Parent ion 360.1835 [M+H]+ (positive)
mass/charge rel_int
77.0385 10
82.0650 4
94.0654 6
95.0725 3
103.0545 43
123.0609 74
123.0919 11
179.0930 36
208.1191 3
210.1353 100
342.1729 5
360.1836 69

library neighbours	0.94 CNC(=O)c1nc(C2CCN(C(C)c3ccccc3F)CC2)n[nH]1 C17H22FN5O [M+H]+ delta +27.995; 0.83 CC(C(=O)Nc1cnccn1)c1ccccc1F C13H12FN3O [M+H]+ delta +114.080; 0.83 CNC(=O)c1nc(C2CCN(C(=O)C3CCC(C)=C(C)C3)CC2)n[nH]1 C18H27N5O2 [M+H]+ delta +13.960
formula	C18H22FN5O2
diagnostic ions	77.0385 = phenyl
groups	amide, benzene ring, piperidine, aryl fluoride
smiles	CNC(=O)c1nc(C2CCN(C(=O)C(C)c3ccccc3F)CC2)n[nH]1
instrument	Bruker timsTOF Pro 2
collision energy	stepped 20/40/60 eV
ccs	187.0
